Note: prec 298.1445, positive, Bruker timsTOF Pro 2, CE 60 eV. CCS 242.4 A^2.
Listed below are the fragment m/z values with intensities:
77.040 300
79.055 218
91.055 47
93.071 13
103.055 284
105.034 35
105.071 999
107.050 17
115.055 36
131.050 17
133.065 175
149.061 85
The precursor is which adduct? [M+H]+
Anyone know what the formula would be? C18H19NO3
Annotation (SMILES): c1ccc2c(c1)OCCC2NCc1cccc2c1OCCO2
